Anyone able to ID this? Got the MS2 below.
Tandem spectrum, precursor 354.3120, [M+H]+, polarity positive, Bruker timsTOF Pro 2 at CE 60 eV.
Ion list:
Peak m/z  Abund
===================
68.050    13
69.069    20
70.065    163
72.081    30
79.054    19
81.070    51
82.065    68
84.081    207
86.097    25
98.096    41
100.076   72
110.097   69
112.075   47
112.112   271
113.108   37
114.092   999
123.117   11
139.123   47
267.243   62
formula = C20H39N3O2
groups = secondary amine, tertiary amine, piperidine, morpholine
smiles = CC(C)(C)C1OCCC1CNC1CCN(CCN2CCOCC2)CC1
